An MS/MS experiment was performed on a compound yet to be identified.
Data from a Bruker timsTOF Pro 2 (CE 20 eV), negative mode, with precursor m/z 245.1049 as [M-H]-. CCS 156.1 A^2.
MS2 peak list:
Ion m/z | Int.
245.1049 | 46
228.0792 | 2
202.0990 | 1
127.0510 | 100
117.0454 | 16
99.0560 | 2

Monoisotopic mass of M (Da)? 246.1117
Elemental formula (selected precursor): C12H13N4O2-
Fragment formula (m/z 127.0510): C5H7N2O2-
Loss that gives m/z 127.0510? C7H6N2
Formula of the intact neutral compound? C12H14N4O2
What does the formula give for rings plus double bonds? 8
Anyone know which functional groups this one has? amide, pyridine, imidazole
Structure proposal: CCC(NC(=O)c1cnc2ccccn12)C(N)=O
